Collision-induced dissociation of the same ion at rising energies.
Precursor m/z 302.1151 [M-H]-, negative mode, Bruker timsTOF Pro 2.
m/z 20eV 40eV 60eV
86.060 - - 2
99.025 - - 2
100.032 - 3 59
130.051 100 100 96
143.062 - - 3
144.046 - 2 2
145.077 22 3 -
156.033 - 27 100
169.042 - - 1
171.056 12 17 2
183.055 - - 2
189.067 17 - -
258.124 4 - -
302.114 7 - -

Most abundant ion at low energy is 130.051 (C5H8NO3-); at high energy it is 156.033 (C9H4N2O-).
- Composition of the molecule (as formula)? C15H17N3O4
- Translate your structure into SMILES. Cn1nc(CC(=O)N2CCOCC2C(=O)O)c2ccccc21
